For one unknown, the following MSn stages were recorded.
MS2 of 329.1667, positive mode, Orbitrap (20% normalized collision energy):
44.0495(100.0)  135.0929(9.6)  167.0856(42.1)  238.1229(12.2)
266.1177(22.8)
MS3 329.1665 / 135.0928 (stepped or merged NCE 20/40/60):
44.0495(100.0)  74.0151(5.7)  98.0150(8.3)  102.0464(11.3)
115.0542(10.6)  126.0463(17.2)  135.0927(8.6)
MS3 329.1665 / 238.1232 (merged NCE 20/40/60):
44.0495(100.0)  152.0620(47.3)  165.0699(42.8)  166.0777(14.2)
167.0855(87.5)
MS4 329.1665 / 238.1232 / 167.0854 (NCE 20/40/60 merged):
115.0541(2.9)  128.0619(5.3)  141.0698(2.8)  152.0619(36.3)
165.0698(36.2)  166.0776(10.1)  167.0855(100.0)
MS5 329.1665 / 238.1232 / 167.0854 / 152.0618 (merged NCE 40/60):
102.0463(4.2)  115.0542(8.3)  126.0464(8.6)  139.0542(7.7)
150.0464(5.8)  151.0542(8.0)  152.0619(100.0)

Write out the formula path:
C19H22FN2O2+, minus C14H10O gives C5H12FN2O+
C19H22FN2O2+, minus C3H6FNO gives C16H16NO+, minus C3H5NO gives C13H11+, minus CH3 gives C12H8+
Question: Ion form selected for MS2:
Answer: [M+H]+
Question: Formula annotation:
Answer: C19H21FN2O2
Question: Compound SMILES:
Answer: CC(NC(=O)C(c1ccccc1)c1ccccc1)C(=O)NCCF
